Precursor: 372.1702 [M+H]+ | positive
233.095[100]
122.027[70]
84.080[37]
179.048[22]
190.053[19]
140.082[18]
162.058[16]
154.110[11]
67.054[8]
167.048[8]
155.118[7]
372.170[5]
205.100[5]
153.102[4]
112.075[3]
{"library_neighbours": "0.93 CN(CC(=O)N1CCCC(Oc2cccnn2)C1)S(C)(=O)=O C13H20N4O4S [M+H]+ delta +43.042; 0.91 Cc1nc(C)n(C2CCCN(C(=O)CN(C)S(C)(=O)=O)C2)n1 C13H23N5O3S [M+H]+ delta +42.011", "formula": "C15H25N5O4S", "precursor_ion": "C15H26N5O4S+", "smiles": "N(C)(C)c1nccnc1OC1CCCN(C(=O)CN(C)S(C)(=O)=O)C1", "instrument": "Orbitrap ID-X", "collision_energy": "30% (normalized)"}
